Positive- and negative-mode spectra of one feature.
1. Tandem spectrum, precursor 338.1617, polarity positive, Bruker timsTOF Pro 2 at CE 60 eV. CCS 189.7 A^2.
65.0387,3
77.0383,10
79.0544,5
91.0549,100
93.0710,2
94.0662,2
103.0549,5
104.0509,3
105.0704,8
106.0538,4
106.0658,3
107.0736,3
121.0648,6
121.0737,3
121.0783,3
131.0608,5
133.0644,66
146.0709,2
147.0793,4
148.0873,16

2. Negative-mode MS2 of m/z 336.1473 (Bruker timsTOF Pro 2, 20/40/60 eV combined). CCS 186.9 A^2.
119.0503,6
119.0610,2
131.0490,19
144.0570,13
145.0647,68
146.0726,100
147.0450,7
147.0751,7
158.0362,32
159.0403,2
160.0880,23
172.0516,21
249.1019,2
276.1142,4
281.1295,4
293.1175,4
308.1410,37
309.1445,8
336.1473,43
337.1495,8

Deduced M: 337.1544 from 338.1617 as [M+H]+, 337.1546 from 336.1473 as [M-H]-.
formula: C18H19N5O2
fragments: from the [M-H]- precursor, 147.0450 C9H7O2-; 145.0647 C10H9O-; 144.0570 C8H6N3-; 131.0490 C9H7O-; 119.0503 C8H7O-
smiles: COc1ccccc1CCC(=O)Nc1ccc(C)c(-n2cnnn2)c1
